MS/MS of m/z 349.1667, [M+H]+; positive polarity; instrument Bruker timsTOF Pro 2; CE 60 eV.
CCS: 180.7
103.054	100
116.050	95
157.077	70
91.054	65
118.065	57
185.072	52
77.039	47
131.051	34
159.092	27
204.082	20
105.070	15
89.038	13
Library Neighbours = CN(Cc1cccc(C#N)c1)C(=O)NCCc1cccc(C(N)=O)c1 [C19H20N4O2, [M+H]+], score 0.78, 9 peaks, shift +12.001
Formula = C20H20N4O2
Precursor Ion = C20H21N4O2+
Fragments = 157.077 C10H9N2+, 118.065 C8H8N+, 116.050 C8H6N+, 103.054 C8H7+, 91.054 C7H7+
Rdbe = 13
Smiles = Cc1ncc(C(=O)NCCc2cccc(C(N)=O)c2)n1-c1ccccc1
